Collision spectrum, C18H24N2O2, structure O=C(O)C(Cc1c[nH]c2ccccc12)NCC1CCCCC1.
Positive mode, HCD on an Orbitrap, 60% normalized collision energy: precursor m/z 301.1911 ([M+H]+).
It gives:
intense: 55.054 [C4H7+] 105.034 118.065 [C8H8N+] 119.050 132.081 [C9H10N+] 146.061
moderate: 60.044 [C2H6NO+] 69.070 [C5H9+] 88.039 [C3H6NO2+] 91.054 97.101 [C7H13+] 117.058 [C8H7N+] 143.073 [C10H9N+] 144.081 [C10H10N+] 170.061 [C11H8NO+]
